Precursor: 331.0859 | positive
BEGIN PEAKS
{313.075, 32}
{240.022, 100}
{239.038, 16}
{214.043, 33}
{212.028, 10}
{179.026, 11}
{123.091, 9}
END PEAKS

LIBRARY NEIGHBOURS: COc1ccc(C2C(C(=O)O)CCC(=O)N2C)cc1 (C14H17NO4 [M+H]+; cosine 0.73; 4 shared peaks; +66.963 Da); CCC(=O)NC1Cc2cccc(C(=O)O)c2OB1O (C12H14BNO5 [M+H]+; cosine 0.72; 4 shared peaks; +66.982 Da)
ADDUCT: [M+H]+
FORMULA: C15H14N4O3S
RDBE: 11
SMILES: O=C(NC(CO)CO)c1nccnc1-c1nc2ccccc2s1
INSTRUMENT: Orbitrap ID-X
COLLISION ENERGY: 30% (normalized)
